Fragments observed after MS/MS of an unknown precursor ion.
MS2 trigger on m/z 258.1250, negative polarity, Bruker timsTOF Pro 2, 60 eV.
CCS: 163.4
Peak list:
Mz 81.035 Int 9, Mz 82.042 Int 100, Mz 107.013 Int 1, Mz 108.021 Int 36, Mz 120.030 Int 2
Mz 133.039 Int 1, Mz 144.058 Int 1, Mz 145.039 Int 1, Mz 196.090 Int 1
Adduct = [M-H]-
Precursor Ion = C14H16N3O2-
Formula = C14H17N3O2
Rdbe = 8
Smiles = Cc1occc1C(=O)Nc1ccnn1C1CCCC1
